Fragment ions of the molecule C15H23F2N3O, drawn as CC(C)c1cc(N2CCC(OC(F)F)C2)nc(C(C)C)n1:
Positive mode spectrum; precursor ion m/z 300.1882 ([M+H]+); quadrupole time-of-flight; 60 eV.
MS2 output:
(216.151 100%)
(192.151 86%)
(284.158 52%) [C14H20F2N3O+]
(232.182 45%)
(176.119 38%)
(177.126 19%)
(202.135 19%)
(190.136 11%)
(162.104 11%)
(218.165 10%) [C13H20N3+]
(189.131 8%)
(268.127 7%)
